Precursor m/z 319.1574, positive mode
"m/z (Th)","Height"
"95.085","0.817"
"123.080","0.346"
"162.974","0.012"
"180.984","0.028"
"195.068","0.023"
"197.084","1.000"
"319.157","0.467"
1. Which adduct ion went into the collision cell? [M+H]+
2. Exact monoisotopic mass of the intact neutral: 318.1499
3. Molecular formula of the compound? C18H23ClN2O
4. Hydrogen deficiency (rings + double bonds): 8
5. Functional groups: amide; aniline nitrogen; benzene ring; piperazine; aryl chloride
6. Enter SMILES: O=C(C1CC2CCC1C2)N1CCN(c2cccc(Cl)c2)CC1
7. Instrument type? Orbitrap ID-X
8. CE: 20% (normalized)
